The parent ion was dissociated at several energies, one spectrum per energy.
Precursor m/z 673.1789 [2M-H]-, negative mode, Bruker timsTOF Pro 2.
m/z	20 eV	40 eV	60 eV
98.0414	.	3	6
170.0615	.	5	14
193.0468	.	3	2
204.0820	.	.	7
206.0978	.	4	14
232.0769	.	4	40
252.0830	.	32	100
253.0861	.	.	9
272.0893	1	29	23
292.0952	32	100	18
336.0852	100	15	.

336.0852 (C17H13F3NO3-) dominates at low energy and 252.0830 (C16H11FNO-) at high energy.
{"fragments": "336.0852 C17H13F3NO3-; 292.0952 C16H13F3NO-; 272.0893 C16H12F2NO-; 252.0830 C16H11FNO-; 232.0769 C16H10NO-; 206.0978 C15H12N-; 170.0615 C11H8NO-", "formula": "C17H14F3NO3", "smiles": "O=C(c1ccc2ccccc2c1)N1CCC(C(=O)O)(C(F)(F)F)C1"}
